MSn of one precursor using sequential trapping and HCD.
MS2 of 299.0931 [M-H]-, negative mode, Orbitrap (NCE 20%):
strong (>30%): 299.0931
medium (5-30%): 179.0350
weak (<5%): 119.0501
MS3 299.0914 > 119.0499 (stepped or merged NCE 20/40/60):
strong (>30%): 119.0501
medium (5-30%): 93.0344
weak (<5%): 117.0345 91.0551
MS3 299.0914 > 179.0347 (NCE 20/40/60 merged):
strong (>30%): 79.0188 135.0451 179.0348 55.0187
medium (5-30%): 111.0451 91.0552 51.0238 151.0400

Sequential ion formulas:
C17H15O5- -(C9H8O4)-> C8H7O-
C17H15O5- -(C8H8O)-> C9H7O4-
- Based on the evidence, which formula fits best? C17H16O5
- What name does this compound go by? Farrerol
- Structure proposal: Cc1c(O)c(C)c2c(c1O)C(=O)CC(c1ccc(O)cc1)O2
